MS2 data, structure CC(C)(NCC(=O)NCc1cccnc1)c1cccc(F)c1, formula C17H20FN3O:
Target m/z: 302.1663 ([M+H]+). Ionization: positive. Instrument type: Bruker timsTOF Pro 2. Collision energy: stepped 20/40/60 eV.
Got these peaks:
{"peak_mz": [166.099,109.046,137.077,109.077,92.051,302.167,107.062,93.058,121.077,119.061,80.051,94.066], "y": [100,45,35,19,16,15,11,9,5,5,4,4]}
CCS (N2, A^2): 170.0
